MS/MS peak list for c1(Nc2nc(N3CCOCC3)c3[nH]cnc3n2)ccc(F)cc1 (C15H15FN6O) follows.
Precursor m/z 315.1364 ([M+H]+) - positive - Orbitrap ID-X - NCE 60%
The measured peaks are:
| m/z | rel. int. |
|---|---|
| 44.050 | 263 |
| 70.065 | 122 |
| 88.076 | 180 |
| 107.035 | 94 |
| 109.051 | 37 |
| 110.040 | 82 |
| 122.040 | 112 |
| 132.030 | 129 |
| 135.035 | 74 |
| 135.067 | 106 |
| 203.073 | 74 |
| 228.068 | 999 |
| 244.099 | 46 |
| 254.084 | 286 |
| 271.111 | 324 |
| 315.137 | 149 |
